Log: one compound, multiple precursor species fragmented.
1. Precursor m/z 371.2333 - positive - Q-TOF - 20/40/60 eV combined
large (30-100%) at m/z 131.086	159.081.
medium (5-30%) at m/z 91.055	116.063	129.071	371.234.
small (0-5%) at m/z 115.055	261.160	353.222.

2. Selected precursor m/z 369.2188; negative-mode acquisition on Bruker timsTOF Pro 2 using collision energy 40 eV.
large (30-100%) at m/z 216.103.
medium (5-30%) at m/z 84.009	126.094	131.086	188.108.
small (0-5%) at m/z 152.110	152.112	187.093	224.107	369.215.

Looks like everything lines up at 370.2260 from 371.2333 as [M+H]+, 370.2261 from 369.2188 as [M-H]- neutral.
Q: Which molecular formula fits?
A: C22H30N2O3
Q: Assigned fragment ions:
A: from the [M+H]+ precursor, 159.081 C11H11O+, 131.086 C10H11+, 129.071 C10H9+, 116.063 C9H8+, 91.055 C7H7+
Q: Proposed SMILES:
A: O=C(CCC1CCC1)NC1CN(C(=O)c2cccc3c2CCCC3)CC1O
Q: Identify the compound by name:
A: rac-3-cyclobutyl-N-[(3R,4S)-4-hydroxy-1-(5,6,7,8-tetrahydronaphthalene-1-carbonyl)pyrrolidin-3-yl]propanamide
